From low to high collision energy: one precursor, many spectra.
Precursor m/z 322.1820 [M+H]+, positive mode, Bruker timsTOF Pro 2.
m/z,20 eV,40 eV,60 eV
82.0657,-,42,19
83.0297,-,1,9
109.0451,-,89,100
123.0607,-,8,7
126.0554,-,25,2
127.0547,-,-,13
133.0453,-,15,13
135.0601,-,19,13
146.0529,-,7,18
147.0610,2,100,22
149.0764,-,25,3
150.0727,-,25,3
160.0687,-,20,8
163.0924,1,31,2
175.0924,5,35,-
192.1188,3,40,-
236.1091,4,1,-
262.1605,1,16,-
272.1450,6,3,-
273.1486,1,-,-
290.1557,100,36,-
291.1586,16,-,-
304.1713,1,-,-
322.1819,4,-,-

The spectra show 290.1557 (C17H21FNO2+) as the strongest signal at low energy, with 109.0451 (C7H6F+) taking its place at high energy.
List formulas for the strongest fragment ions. 290.1557 C17H21FNO2+, 262.1605 C16H21FNO+, 192.1188 C12H15FN+, 175.0924 C12H12F+, 163.0924 C11H12F+, 160.0687 C11H9F+, 150.0727 C9H9FN+, 149.0764 C10H10F+. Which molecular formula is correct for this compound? C18H24FNO3. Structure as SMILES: COC(C(=O)N1CCC(O)(Cc2cccc(F)c2)CC1)C1CC1.
